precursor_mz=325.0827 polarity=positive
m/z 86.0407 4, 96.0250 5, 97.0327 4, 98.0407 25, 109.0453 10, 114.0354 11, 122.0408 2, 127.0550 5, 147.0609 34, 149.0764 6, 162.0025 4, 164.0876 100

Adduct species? [M+H]+. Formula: C15H14F2N2O2S. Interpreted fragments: 149.0764 C10H10F+; 147.0609 C10H8F+; 109.0453 C7H6F+. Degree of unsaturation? 9. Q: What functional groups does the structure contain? sulfonamide, benzene ring, pyridine, pyrrolidine, aryl fluoride. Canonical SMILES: O=S(=O)(c1cncc(F)c1)N1CCCC1c1cccc(F)c1. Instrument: Bruker timsTOF Pro 2. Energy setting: 40 eV.
